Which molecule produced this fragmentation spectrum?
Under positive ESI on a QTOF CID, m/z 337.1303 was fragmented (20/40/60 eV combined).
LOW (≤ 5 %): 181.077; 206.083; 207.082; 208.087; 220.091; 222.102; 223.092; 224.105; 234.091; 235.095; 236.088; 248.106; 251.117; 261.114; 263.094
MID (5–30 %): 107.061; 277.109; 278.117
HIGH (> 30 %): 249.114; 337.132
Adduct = [M+H]+
Formula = C18H16N4O3
Groups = carboxylic acid; benzene ring; pyrazole; pyrimidine
Smiles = Cn1cc(-c2ccnc(C=Cc3ccc(OCC(=O)O)cc3)n2)cn1
Name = 2-(4-{2-[4-(1-methyl-1H-pyrazol-4-yl)pyrimidin-2-yl]ethenyl}phenoxy)acetic acid
